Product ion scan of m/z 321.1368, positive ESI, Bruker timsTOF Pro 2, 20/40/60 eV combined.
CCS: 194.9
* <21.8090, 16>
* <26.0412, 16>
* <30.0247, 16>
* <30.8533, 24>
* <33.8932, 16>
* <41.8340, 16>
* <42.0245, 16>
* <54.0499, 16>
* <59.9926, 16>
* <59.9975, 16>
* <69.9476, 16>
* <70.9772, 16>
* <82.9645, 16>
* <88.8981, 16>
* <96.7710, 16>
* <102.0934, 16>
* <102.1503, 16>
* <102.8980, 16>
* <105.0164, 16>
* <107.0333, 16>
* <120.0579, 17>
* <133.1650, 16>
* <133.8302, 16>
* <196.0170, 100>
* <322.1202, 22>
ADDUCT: [M+H]+
FORMULA: C17H21ClN2O2
FRAGMENTS: 196.0170 C9H7ClNO2+
GROUPS: amide; benzene ring; aryl chloride
SMILES: CC(=O)Nc1ccc(Cl)c(C(=O)NCCC2=CCCCC2)c1
